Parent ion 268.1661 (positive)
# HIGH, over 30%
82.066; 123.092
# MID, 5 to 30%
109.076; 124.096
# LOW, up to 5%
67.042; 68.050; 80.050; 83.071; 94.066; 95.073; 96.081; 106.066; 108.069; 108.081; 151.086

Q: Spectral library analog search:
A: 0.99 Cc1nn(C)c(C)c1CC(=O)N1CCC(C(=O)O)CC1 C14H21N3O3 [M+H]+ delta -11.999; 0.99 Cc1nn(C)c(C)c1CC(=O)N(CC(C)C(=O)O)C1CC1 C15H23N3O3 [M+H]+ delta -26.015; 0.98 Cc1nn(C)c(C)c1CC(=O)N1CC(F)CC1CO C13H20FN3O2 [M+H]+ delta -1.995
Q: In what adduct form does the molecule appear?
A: [M+H]+
Q: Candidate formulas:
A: C13H21N3O3 (+2.0 ppm), C11H23F2N3S (+2.8 ppm), C8H22ClN7O (+5.2 ppm), C7H22N7O2P (+5.9 ppm); 10 CHNOPSFCl formulas within 10 ppm
Q: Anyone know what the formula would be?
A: C13H21N3O3
Q: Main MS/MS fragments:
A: 123.092 C7H11N2+, 109.076 C6H9N2+, 82.066 C5H8N+
Q: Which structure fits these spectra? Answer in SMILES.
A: COCC1(O)CN(C(=O)Cc2c(C)nn(C)c2C)C1
Q: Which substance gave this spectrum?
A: 1-[3-hydroxy-3-(methoxymethyl)azetidin-1-yl]-2-(1,3,5-trimethyl-1H-pyrazol-4-yl)ethan-1-one
Q: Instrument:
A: Bruker timsTOF Pro 2
Q: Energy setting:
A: 60 eV
Q: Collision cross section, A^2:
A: 169.7
